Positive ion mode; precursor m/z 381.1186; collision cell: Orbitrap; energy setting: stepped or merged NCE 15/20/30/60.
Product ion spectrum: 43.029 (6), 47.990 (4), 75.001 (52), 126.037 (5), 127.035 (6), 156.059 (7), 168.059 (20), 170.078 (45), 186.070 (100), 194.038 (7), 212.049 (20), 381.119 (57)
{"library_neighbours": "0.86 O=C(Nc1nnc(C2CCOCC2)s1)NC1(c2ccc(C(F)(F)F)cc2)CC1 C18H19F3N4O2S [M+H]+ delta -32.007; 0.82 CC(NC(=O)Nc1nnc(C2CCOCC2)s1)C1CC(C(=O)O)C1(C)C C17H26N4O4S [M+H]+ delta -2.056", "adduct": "[M+H]+", "candidate_formulas": "C17H18F2N4O2S (-1.4 ppm), C11H17F5N4O5 (-1.5 ppm), C9H26Cl2N8S2 (+3.8 ppm), C12H21F5N4S2 (-3.8 ppm); 75 CHNOPSFCl formulas within 5 ppm", "formula": "C17H18F2N4O2S", "fragments": "212.049 C8H10N3O2S+; 194.038 C8H8N3OS+; 186.070 C7H12N3OS+; 170.078 C9H10F2N+; 168.059 C7H10N3S+; 156.059 C6H10N3S+; 127.035 C7H5F2+; 43.029 CH3N2+", "smiles": "O=C(Nc1nnc(C2CCOCC2)s1)NC1CC1c1c(F)cccc1F"}
